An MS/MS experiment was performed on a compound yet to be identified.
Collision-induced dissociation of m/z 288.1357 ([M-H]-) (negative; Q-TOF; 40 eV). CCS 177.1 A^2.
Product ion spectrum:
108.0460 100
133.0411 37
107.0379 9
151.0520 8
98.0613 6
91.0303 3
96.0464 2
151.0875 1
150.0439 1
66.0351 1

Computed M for [M-H]-: 288.1357 + 1.0073 = 289.1430
There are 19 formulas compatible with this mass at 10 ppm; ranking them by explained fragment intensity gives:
C15H19N3O3 +1.2 ppm, 100%
C8H19N9OS -1.2 ppm, 100%
C9H20N7O2P +4.7 ppm, 100%
C8H16FN9O2 +6.5 ppm, 100%
Result: C15H19N3O3 (+1.2 ppm, RDBE 8). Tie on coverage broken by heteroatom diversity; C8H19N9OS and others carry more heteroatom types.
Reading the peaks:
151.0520 C7H7N2O2-, loss of C8H11NO
133.0411 C7H5N2O-, loss of C8H13NO2
108.0460 C6H6NO-, loss of C9H12N2O2
107.0379 C6H5NO-, loss of C9H13N2O2
98.0613 C5H8NO-, loss of C10H10N2O2
Suggested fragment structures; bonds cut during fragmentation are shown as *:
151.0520 *NC(=O)c1ccc(O)nc1C
133.0411 *NC(=O)c1ccc(*)nc1C
108.0460 *c1ccc(O)nc1C
107.0379 *c1ccc(O)nc1C
Verdict: CCc1noc(CC)c1CNC(=O)c1ccc(O)nc1C (formula C15H19N3O3).
